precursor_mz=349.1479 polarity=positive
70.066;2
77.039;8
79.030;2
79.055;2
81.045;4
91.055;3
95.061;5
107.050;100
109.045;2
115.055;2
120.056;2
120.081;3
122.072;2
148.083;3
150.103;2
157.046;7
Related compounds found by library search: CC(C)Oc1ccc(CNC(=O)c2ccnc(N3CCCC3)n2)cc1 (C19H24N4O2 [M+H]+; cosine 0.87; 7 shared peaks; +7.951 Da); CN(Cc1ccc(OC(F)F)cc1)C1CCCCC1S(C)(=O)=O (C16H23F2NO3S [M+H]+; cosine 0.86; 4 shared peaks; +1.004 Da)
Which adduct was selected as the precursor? [M+H]+
Elemental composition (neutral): C17H18F2N4O2
Assigned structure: O=C(NCc1ccc(OC(F)F)cc1)c1ccc(N2CCCC2)nn1
Instrument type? Bruker timsTOF Pro 2
CE: 60 eV
Collision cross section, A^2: 192.5
